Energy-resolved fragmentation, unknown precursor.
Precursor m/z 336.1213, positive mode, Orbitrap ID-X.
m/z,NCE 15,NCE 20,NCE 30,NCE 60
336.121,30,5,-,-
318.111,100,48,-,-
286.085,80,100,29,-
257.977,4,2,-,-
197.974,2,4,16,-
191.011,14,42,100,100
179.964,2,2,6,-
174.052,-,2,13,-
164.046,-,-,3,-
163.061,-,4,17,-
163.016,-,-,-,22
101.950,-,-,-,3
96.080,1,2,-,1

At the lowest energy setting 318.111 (C15H16F4NO2+) is the base peak; at the highest, 191.011 (C8H3F4O+) is.
- Adduct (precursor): [M+H]+
- Which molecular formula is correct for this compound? C15H17F4NO3
- Write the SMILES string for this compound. COCC1(O)CCN(C(=O)c2cc(C(F)(F)F)ccc2F)CC1
